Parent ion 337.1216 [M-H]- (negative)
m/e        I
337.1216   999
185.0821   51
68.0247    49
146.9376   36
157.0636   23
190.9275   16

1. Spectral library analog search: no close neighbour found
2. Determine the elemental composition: C19H19ClN4
3. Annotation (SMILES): c1cc(Cl)cc(C2(CNC(c3ccccc3)c3ncn[nH]3)CC2)c1
4. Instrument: Orbitrap ID-X
5. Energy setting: 20% (normalized)
